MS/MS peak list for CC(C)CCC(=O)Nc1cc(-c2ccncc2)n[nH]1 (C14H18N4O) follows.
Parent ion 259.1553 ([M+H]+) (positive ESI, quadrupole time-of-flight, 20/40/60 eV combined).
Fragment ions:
less abundant [5 to 30%]	79.0414 [C5H5N+],104.0497,106.0656,117.0574,131.0606,132.0683,133.0760,160.0731,161.0827 [C8H9N4+],241.1456 [C14H17N4+]
abundant [over 30%]	259.1563 [C14H19N4O+]
CCS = 171.3
